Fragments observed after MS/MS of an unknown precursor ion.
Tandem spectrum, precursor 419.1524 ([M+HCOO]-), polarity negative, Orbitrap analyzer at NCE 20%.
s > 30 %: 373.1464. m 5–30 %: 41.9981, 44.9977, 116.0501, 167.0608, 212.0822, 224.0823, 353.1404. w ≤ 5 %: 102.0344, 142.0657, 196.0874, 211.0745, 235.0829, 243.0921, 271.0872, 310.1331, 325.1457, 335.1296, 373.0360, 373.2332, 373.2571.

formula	C22H19FN4O
smiles	Cn1ccnc1C(NC(=O)C1CC1c1ccc(C#N)cc1)c1ccccc1F
